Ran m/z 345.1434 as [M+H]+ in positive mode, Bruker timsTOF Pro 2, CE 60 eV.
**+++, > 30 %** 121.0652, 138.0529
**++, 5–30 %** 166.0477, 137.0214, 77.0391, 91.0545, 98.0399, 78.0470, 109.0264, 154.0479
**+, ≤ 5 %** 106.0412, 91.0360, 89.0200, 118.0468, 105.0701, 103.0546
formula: C16H19F3N2O3
smiles: c1(OC)ccc(CCC(=O)N2CC(C(N)=O)C(C(F)(F)F)C2)cc1
